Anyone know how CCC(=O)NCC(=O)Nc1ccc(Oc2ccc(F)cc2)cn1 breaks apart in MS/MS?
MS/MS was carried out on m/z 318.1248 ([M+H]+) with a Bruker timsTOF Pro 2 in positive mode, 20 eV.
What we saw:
Dominant, > 30 %: 205.078
Intermediate, 5–30 %: 245.073; 262.100; 300.115; 318.126
Minor, ≤ 5 %: 86.061; 114.056
Collision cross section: 177.2
